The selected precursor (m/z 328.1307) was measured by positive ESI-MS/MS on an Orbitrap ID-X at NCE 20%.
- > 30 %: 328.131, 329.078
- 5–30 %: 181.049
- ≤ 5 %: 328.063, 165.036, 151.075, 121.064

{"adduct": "[M+Na]+", "formula": "C20H19NO2", "groups": "ketone, benzene ring, pyridine", "smiles": "Cc1ccc2cccc(OCC(=O)c3ccc(C)c(C)c3)c2n1"}
